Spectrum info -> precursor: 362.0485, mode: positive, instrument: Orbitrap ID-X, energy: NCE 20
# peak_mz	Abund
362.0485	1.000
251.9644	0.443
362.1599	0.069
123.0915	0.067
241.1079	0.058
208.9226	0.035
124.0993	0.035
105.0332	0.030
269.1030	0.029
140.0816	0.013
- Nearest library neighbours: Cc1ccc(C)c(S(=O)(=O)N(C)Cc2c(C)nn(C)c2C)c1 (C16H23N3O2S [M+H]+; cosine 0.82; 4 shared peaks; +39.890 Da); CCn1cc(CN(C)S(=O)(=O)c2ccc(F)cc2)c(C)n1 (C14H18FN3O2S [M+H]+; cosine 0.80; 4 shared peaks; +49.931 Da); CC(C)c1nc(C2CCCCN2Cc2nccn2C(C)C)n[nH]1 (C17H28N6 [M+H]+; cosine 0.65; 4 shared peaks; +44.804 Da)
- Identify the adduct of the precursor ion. [M+H]+
- Anyone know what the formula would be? C14H17Cl2N3O2S
- Looking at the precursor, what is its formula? C14H18Cl2N3O2S+
- Assign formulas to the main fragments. 251.9644 C8H8Cl2NO2S+, 208.9226 C6H3Cl2O2S+, 123.0915 C7H11N2+
- Note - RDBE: 7
- Annotation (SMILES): CCn1ncc(CN(C)S(=O)(=O)c2cc(Cl)ccc2Cl)c1C
